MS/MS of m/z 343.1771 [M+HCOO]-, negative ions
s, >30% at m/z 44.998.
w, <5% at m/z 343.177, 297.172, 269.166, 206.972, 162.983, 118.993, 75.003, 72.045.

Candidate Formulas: C17H30S2 (0.0 ppm), C9H26N6O3S (+0.6 ppm), C17H22N4O (-1.6 ppm), C9H24ClFN8 (-2.5 ppm), C14H28F2O2S (+3.7 ppm); 9 CHNOPSFCl formulas within 5 ppm
Formula: C17H22N4O
Smiles: CCC(=O)NCc1cccc(-n2cc(C3CCCC3)nn2)c1
Instrument: Orbitrap ID-X, MSn scans merged into one pseudo-MS2
Collision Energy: merged NCE 15/20/40/60
